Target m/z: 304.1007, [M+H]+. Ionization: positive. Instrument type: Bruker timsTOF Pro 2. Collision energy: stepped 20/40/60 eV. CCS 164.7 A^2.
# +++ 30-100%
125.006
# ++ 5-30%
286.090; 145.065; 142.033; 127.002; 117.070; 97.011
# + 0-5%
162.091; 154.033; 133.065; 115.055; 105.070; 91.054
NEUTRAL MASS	303.0929
PRECURSOR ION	C16H18NO3S+
FRAGMENTS	286.090 C16H16NO2S+; 145.065 C10H9O+; 142.033 C6H8NOS+; 125.006 C6H5OS+; 97.011 C5H5S+
NEUTRAL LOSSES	H2O (water) to 286.090
DIAGNOSTIC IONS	91.054 = benzyl/tropylium
FORMULA	C16H17NO3S
RDBE	9
GROUPS	carboxylic acid, amide, benzene ring, thiophene
SMILES	Cc1ccsc1C(=O)NCC(Cc1ccccc1)C(=O)O
